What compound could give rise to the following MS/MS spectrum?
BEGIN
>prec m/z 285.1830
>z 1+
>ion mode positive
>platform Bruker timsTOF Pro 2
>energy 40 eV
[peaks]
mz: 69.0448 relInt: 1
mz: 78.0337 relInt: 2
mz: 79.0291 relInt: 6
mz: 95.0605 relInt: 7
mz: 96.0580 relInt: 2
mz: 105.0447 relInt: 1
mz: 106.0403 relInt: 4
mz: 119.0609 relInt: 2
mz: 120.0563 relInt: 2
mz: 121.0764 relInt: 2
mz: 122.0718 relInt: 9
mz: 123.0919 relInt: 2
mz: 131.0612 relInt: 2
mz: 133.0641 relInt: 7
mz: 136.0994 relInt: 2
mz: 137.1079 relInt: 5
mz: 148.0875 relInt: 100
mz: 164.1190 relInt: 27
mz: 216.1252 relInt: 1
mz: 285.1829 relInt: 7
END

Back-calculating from [M+H]+, 285.1830 - 1.0073 yields a neutral mass of 284.1757 Da.
10 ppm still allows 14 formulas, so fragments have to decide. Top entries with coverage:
C12H21FN6O -1.3 ppm, 96%
C15H20N6 +2.7 ppm, 96%
C12H24N6S -9.1 ppm, 94%
Fragment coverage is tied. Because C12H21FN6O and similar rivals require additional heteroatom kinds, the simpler C15H20N6 is chosen (+2.7 ppm; RDBE 9).
Annotated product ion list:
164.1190 C9H14N3+, loss of C6H7N3
148.0875 C8H10N3+, loss of C7H11N3
133.0641 C7H7N3+, loss of C8H14N3
122.0718 C6H8N3+, loss of C9H13N3
106.0403 C5H4N3+, loss of C10H17N3
79.0291 C4H3N2+, loss of C11H18N4
The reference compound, CC(C)c1nccc(N2CCN(c3ncccn3)CC2)n1, has the formula C15H20N6.
